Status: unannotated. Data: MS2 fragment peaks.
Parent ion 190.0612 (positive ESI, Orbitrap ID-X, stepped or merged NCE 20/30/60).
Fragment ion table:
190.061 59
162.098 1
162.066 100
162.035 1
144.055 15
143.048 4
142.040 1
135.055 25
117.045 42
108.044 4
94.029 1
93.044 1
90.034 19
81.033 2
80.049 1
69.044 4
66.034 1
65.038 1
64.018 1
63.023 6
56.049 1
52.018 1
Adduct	[M+H]+
Fragments	162.066 C8H8N3O+; 144.055 C8H6N3+; 143.048 C8H5N3+; 108.044 C6H6NO+; 90.034 C6H4N+; 69.044 C3H5N2+; 63.023 C5H3+
Neutral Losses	CO (carbon monoxide) to 162.066; CH2O2 (formic acid (or H2O + CO)) to 144.055
Formula	C9H7N3O2
Groups	carboxylic acid, pyridine, pyrazole
Smiles	c1(-n2cccn2)cccc(C(=O)O)n1
